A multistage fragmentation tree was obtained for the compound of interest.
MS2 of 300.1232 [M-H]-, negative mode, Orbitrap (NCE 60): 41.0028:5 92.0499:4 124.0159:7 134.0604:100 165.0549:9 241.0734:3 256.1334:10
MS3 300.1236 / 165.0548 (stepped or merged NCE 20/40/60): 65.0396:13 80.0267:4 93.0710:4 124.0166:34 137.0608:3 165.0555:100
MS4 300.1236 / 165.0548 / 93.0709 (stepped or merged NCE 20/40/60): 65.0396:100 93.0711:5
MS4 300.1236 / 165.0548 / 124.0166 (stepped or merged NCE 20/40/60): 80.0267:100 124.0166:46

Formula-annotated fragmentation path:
C17H18NO4-, minus C8H9NO gives C9H9O3-, minus C2O3 gives C7H9-
C17H18NO4-, minus C8H9NO gives C9H9O3-, minus C3H5 gives C6H4O3-
formula: C17H19NO4
smiles: CC(=O)c1cccc(NC(=O)C2C3CCC(C3)C2C(=O)O)c1
